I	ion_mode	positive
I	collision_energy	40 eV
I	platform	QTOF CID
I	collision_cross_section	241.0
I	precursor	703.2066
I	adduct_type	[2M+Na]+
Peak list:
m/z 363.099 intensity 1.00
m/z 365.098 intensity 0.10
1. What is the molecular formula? C15H20N2O5S
